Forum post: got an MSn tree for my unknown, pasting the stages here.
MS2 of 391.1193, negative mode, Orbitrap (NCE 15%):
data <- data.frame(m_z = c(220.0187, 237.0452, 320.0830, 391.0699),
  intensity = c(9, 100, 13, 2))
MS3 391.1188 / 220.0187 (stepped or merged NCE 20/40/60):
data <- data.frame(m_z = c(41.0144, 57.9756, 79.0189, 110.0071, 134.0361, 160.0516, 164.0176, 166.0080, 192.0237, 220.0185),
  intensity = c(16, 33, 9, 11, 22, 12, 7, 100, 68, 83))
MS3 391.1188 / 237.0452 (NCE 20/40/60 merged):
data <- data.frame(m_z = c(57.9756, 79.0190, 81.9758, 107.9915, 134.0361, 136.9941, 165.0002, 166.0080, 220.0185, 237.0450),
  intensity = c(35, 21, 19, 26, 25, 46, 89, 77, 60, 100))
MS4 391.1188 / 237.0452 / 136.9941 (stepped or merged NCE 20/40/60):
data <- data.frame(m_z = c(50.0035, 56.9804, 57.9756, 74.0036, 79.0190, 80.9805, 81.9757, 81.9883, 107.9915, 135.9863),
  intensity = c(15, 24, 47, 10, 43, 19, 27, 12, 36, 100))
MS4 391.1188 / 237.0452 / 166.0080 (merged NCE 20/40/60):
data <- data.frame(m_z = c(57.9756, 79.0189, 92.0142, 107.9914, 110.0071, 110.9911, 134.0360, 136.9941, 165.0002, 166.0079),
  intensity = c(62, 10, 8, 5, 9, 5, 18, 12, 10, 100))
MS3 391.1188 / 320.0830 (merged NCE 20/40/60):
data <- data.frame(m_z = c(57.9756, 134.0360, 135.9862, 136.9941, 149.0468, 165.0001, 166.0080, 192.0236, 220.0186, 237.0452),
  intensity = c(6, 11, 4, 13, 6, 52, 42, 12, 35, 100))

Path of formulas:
C16H19N6O4S-, minus C7H13N3O2 gives C9H6N3O2S-
C16H19N6O4S-, minus C7H10N2O2 gives C9H9N4O2S-, minus C3H5NO gives C6H4N3OS-
C16H19N6O4S-, minus C3H5NO gives C13H14N5O3S-
{"adduct": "[M-H]-", "formula": "C16H20N6O4S", "smiles": "CC(Sc1nnc(-c2ccco2)n1CCC(N)=O)C(=O)NC(=O)NC1CC1"}
